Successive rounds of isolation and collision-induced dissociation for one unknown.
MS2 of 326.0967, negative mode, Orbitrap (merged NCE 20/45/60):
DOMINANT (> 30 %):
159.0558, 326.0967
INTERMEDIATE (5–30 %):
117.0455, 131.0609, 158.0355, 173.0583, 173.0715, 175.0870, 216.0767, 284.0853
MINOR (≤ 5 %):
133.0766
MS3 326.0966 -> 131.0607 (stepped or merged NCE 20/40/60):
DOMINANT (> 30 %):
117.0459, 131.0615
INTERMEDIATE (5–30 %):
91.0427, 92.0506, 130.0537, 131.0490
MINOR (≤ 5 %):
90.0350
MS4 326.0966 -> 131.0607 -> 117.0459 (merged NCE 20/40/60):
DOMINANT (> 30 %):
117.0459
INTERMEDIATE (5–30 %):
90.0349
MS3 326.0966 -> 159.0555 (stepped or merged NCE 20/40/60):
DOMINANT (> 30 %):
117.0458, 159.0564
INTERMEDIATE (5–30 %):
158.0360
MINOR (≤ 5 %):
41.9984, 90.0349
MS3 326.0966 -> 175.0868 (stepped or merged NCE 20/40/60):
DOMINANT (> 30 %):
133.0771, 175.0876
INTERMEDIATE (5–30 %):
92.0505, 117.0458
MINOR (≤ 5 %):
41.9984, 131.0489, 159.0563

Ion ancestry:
C17H16N3O2S- -(C9H9NO2S)-> C8H7N2- -(CH2)-> C7H5N2-
C17H16N3O2S- -(C8H9NOS)-> C9H7N2O-
C17H16N3O2S- -(C7H5NOS)-> C10H11N2O-
Question: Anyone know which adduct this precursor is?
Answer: [M-H]-
Question: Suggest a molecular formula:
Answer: C17H17N3O2S
Question: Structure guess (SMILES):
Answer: CC(=O)Nc1ccc(C2=NN(C(C)=O)C(c3cccs3)C2)cc1
